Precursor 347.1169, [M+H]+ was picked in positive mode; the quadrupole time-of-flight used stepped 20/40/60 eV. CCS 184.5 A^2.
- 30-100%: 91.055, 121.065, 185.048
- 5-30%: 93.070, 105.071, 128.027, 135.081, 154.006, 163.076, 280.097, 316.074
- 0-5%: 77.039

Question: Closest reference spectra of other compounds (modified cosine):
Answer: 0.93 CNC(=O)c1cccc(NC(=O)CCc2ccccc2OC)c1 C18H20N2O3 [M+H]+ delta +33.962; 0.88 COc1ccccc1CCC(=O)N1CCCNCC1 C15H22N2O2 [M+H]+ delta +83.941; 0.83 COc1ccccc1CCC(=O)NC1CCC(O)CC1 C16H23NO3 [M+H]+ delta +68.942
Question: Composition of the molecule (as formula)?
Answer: C18H19ClN2O3
Question: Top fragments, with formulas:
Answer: 185.048 C8H10ClN2O+; 121.065 C8H9O+; 91.055 C7H7+
Question: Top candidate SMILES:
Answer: C(Cc1ccccc1OC)C(=O)Nc1cc(C(=O)NC)ccc1Cl
